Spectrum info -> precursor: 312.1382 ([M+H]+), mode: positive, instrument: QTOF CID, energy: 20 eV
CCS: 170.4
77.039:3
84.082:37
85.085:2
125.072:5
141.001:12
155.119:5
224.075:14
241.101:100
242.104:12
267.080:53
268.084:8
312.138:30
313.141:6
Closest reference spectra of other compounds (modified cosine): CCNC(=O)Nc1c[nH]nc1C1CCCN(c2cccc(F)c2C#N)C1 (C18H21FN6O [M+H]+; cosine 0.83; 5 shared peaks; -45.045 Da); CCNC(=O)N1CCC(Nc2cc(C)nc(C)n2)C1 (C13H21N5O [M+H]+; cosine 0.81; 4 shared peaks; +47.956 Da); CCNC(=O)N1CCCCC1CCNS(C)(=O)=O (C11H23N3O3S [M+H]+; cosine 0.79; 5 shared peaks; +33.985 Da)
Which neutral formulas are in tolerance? C14H21N3O3S (+1.8 ppm), C12H23F2N3S2 (+2.5 ppm), C13H26ClNO3S (-4.1 ppm), C15H14FN7 (+4.7 ppm), C14H24ClF2NS (+7.5 ppm); 34 CHNOPSFCl formulas within 10 ppm
Chemical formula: C14H21N3O3S
Assigned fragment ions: 267.080 C12H15N2O3S+; 241.101 C11H17N2O2S+; 224.075 C11H14NO2S+; 155.119 C8H15N2O+; 141.001 C6H5O2S+; 125.072 C6H9N2O+; 84.082 C5H10N+; 77.039 C6H5+
What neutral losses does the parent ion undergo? C2H7N (dimethylamine or ethylamine) to 267.080
Give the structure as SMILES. C1CCN(C(=O)NCC)CC1NS(=O)(=O)c1ccccc1
